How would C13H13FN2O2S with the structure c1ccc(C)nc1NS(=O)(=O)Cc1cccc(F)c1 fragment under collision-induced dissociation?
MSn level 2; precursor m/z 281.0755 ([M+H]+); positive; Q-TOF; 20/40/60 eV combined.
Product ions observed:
strong (>30%): 109.0454 [C7H6F+]
medium (5-30%): 83.0293 155.0279 [C6H7N2OS+] 217.1139 281.0752 [C13H14FN2O2S+]
weak (<5%): 80.0498 [C5H6N+] 108.0686 [C6H8N2+]
